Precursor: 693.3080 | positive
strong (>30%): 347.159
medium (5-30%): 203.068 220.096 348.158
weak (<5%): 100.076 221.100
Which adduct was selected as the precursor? [2M+H]+. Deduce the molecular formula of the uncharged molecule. C16H21F3N2O3. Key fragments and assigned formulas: 203.068 C10H10F3O+. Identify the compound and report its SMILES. COC1CNC(C(=O)NCc2ccc(C)cc2OCC(F)(F)F)C1. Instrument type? Bruker timsTOF Pro 2. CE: 40 eV. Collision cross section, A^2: 250.0.
